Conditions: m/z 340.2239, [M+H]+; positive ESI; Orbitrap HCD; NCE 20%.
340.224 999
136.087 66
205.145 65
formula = C18H25N7
fragments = 205.145 C11H17N4+; 136.087 C7H10N3+
smiles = Cc1ccc(N2CCN(c3nc(C)cc(N4CCCC4)n3)CC2)nn1
